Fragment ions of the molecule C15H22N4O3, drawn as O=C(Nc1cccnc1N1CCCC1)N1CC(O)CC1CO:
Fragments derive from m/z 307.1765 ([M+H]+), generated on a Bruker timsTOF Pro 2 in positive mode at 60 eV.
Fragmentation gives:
148.0510/999; 120.0561/628; 136.0513/241; 188.0825/184; 119.0245/143; 190.0981/93; 91.0295/86; 93.0451/49; 160.0874/28; 160.0516/22
